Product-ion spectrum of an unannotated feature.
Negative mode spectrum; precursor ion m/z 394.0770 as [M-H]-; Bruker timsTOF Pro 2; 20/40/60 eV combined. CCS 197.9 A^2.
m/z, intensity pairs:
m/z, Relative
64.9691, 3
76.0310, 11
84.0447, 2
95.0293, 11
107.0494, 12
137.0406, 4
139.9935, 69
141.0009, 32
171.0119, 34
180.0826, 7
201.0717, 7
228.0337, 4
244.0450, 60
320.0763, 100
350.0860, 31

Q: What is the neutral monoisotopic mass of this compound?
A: 395.0839
Q: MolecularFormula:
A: C18H18FNO6S
Q: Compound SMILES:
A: COc1ccc(S(=O)(=O)N2CCOCC2c2cccc(F)c2)cc1C(=O)O
